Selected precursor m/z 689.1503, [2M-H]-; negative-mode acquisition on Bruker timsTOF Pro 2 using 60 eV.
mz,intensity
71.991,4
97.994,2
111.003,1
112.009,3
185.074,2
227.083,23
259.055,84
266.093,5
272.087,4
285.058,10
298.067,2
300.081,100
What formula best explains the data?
C16H15N3O4S
Give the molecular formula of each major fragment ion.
300.081 C15H14N3O2S-, 272.087 C14H14N3OS-
Translate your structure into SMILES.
C(NC(=O)c1ccc2c(c1)CCC(=O)N2C)c1nc(C(=O)O)cs1
Identity:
2-{[(1-methyl-2-oxo-1,2,3,4-tetrahydroquinolin-6-yl)formamido]methyl}-1,3-thiazole-4-carboxylic acid
